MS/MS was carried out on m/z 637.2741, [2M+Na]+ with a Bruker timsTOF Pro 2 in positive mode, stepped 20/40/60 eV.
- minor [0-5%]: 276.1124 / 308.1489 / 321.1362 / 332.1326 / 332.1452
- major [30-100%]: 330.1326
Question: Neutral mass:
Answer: 307.1420
Question: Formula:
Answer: C16H21NO5
